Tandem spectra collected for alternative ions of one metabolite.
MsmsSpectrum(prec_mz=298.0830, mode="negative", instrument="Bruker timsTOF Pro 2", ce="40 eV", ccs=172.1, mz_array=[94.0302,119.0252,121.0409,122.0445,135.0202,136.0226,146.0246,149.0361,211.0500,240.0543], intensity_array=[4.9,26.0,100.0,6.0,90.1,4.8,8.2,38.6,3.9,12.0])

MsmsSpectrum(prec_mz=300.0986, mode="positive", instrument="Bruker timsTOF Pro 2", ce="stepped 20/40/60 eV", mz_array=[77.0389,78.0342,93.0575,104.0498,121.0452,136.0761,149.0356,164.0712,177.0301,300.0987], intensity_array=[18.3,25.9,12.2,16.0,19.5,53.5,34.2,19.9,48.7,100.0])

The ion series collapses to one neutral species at 299.0903 from 298.0830 as [M-H]-, 299.0913 from 300.0986 as [M+H]+.
Formula: C15H13N3O4
Fragments: from the [M-H]- precursor, 149.0361 C7H5N2O2-; 146.0246 C8H4NO2-; 135.0202 C6H3N2O2-; 121.0409 C6H5N2O-; 119.0252 C6H3N2O-
Smiles: COc1cccc(NC(=O)Cn2c(=O)oc3cccnc32)c1
